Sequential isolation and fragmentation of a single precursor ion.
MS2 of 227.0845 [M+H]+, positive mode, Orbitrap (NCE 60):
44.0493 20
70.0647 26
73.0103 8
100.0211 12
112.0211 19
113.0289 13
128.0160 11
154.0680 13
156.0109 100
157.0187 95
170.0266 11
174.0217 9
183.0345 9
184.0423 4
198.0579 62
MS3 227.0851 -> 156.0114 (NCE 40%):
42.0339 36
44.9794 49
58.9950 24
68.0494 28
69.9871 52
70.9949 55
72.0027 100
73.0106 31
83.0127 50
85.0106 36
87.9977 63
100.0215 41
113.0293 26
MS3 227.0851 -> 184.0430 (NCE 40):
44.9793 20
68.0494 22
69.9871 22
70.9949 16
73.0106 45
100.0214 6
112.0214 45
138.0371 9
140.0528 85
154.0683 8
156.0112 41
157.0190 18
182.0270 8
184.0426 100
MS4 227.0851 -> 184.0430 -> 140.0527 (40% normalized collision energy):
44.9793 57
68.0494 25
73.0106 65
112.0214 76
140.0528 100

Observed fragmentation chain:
C10H15N2O2S+ -(C4H9N)-> C6H6NO2S+
C10H15N2O2S+ -(C2H5N)-> C8H10NO2S+ -(CO2)-> C7H10NS+
Identify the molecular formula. C10H14N2O2S
Give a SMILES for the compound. Cc1nc(C2CCCNC2)sc1C(=O)O
